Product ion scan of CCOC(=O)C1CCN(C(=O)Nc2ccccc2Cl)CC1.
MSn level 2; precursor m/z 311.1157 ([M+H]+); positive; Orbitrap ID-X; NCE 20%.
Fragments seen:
High: 156.102 [C8H14NO2+] 184.097 [C9H14NO3+]
Mid: 84.081 [C5H10N+] 112.076 [C6H10NO+] 128.070 [C6H10NO2+] 158.117 [C8H16NO2+]
Low: 112.112 [C7H14N+] 156.065 [C7H10NO3+] 311.115 [C15H20ClN2O3+]
